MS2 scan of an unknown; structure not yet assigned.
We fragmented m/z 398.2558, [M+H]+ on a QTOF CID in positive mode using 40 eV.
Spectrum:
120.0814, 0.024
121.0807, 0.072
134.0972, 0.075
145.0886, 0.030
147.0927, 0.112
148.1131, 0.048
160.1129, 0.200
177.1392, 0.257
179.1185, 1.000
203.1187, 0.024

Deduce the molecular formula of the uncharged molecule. C22H31N5O2
Structure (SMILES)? COCCn1cc2c(n1)C(NC(=O)N1Cc3ccccc3N(C)CC1C)CCC2
